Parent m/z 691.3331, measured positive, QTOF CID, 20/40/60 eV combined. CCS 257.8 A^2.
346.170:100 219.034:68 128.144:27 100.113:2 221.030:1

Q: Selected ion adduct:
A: [2M+H]+
Q: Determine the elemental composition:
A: C17H23N5OS
Q: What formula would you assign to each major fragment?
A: 346.170 C17H24N5OS+, 128.144 C8H18N+
Q: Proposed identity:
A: 3-[(2,2-dimethylpropyl)[3-(thiophen-3-yl)-[1,2,4]triazolo[4,3-b]pyridazin-6-yl]amino]propan-1-ol
Q: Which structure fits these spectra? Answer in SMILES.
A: CC(C)(C)CN(CCCO)c1ccc2nnc(-c3ccsc3)n2n1
